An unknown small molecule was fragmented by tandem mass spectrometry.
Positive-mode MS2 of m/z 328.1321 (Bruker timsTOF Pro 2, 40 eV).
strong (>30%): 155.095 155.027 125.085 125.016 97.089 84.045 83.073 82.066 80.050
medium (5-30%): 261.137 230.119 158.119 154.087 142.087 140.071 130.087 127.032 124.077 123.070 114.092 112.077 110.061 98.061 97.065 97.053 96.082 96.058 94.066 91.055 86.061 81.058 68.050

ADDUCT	[M+H]+
FORMULA	C16H22ClNO4
SMILES	COCC1CC(OC)CN1C(=O)COc1cccc(Cl)c1C
NAME	2-(3-chloro-2-methylphenoxy)-1-[(2S,4R)-4-methoxy-2-(methoxymethyl)pyrrolidin-1-yl]ethan-1-one
